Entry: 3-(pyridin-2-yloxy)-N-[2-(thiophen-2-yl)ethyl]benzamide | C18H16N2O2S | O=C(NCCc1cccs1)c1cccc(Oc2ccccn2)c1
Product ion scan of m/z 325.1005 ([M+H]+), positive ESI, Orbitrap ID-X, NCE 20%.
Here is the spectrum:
**MAJOR (>30%)** 198.055 [C12H8NO2+]	215.082 [C12H11N2O2+]	325.101 [C18H17N2O2S+]
**MODERATE (5-30%)** 111.026 [C6H7S+]
